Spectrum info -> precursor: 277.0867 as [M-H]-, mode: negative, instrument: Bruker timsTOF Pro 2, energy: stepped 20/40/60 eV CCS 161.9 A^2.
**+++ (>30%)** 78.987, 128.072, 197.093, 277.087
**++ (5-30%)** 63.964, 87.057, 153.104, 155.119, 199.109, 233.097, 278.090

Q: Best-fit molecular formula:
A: C10H18N2O5S
Q: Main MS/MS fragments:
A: 199.109 C9H15N2O3-, 197.093 C9H13N2O3-, 155.119 C8H15N2O-, 128.072 C6H10NO2-, 78.987 CH3O2S-
Q: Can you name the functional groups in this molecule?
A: carboxylic acid; amide; sulfonamide; pyrrolidine
Q: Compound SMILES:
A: CN(CC(=O)N1CCC(C)(C(=O)O)C1)S(C)(=O)=O
Q: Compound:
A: 3-methyl-1-[2-(N-methylmethanesulfonamido)acetyl]pyrrolidine-3-carboxylic acid
